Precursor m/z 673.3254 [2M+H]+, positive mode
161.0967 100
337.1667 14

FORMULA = C19H20N4O2
PRECURSOR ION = C38H41N8O4+
FRAGMENTS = 337.1667 C19H21N4O2+; 161.0967 C11H13O+
SMILES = COc1ccc(C(NC(=O)c2cnn3ccc(C)nc23)C2CC2)cc1
INSTRUMENT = Bruker timsTOF Pro 2
COLLISION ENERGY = 20 eV
CCS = 251.6
